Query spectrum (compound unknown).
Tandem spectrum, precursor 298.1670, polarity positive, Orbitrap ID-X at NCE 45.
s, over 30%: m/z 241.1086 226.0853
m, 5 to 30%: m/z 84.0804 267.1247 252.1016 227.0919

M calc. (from [M+H]+): 298.1670 - 1.0073 = 297.1597 Da
10 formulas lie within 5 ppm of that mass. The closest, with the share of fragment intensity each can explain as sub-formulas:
C8H21ClFN9 +1.6 ppm, 84%
C16H19N5O +2.6 ppm, 84%
C12H24FNO6 +3.2 ppm, 84%
Candidate C16H19N5O preferred (+2.6 ppm, RDBE 10); candidates such as C8H21ClFN9 achieve the same coverage only with more heteroatom kinds.
Proposed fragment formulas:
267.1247 C15H15N4O+, loss of methylamine (CH5N)
252.1016 C14H12N4O+, loss of C2H8N
241.1086 C13H13N4O+, loss of C3H7N
226.0853 C12H10N4O+, loss of C4H10N
84.0804 C5H10N+, loss of C11H10N4O
These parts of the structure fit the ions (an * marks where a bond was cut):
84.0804 *CCN(C)CC*
Everything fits Pipofezine, C16H19N5O, SMILES O1c2ccccc2N(C)c2cc(N3CCN(C)CC3)nnc21.
What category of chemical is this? Organonitrogen compounds / Amines
